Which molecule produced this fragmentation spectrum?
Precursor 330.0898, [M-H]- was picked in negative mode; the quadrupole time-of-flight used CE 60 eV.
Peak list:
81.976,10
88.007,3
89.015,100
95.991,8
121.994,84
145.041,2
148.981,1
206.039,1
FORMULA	C14H16F3N3OS
SMILES	N#Cc1ccsc1NC(=O)CCN1CCCC(C(F)(F)F)C1
NAME	N-(3-cyanothiophen-2-yl)-3-[3-(trifluoromethyl)piperidin-1-yl]propanamide
